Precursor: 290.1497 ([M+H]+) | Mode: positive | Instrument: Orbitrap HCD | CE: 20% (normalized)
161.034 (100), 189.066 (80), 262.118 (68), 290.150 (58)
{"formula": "C15H19N3O3", "smiles": "n1c(OCC)[nH]c2cc(C(=O)NCC3CCCO3)ccc12"}
